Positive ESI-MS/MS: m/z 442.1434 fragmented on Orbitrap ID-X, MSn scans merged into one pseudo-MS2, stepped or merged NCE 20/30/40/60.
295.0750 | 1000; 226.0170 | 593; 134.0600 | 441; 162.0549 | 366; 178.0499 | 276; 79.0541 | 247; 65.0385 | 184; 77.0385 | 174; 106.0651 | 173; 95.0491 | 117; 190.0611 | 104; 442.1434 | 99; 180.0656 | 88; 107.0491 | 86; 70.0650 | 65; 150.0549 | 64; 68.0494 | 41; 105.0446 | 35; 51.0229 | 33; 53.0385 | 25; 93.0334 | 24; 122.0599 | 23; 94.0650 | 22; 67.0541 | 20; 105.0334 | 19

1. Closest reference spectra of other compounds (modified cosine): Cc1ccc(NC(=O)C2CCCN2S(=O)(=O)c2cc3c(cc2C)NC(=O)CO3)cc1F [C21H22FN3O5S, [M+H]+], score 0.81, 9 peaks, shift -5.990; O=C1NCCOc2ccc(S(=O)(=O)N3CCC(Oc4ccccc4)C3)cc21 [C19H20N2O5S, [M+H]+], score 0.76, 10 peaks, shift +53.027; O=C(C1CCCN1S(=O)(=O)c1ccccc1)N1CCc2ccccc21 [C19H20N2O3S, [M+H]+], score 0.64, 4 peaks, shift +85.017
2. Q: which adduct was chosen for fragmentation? [M+H]+
3. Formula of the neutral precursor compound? C22H23N3O5S
4. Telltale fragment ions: 77.0385 = phenyl, 70.0650 = pyrrolinium (proline/pyrrolidine immonium)
5. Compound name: 7-{[2-(2,3-DIHYDRO-1H-INDOLE-1-CARBONYL)PYRROLIDIN-1-YL]SULFONYL}-6-METHYL-3,4-DIHYDRO-2H-1,4-BENZOXAZIN-3-ONE
6. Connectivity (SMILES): N1(S(=O)(=O)c2cc3c(cc2C)NC(=O)CO3)CCCC1C(=O)N1CCc2ccccc21
